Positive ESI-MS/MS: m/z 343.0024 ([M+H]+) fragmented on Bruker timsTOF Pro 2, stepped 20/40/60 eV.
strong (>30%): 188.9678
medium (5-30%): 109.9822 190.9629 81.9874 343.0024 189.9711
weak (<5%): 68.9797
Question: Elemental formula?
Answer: C13H8F2N2O3S2
Question: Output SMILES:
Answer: o1nc(-c2cc(F)cc(F)c2)nc1-c1csc(S(C)(=O)=O)c1
Question: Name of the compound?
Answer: 3-(3,5-difluorophenyl)-5-(5-methanesulfonylthiophen-3-yl)-1,2,4-oxadiazole
